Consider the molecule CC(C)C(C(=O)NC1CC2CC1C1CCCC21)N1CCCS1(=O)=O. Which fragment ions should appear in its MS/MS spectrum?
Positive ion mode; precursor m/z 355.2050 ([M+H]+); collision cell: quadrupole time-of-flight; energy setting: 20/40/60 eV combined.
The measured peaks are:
mz,intensity
84.081,7
93.070,3
96.081,4
110.097,5
112.113,5
135.118,8
176.075,100
221.096,6
355.207,74
